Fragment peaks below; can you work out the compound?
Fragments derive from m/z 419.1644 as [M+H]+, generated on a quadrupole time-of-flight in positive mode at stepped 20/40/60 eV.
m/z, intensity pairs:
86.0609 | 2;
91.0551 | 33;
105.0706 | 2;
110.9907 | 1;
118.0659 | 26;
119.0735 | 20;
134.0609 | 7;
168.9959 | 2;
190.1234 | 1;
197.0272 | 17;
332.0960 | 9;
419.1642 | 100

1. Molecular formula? C21H26N2O5S
2. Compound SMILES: O=S(=O)(NCc1ccc(CN2CCC(O)C2)cc1)c1cccc2c1OCCCO2
